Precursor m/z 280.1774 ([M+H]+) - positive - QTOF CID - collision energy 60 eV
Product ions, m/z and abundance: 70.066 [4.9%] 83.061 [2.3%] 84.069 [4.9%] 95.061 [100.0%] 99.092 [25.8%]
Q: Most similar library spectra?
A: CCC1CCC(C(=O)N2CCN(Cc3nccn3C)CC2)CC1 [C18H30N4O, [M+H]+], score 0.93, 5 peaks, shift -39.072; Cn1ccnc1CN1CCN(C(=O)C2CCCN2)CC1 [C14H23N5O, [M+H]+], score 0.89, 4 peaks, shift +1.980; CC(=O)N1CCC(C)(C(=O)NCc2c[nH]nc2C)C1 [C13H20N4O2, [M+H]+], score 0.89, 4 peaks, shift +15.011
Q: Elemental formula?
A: C13H21N5O2
Q: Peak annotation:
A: 99.092 C5H11N2+, 95.061 C5H7N2+, 84.069 C4H8N2+, 70.066 C4H8N+
Q: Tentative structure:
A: C1CN(C(=O)Cc2cnn(C)c2)CCN1CC(=O)NC
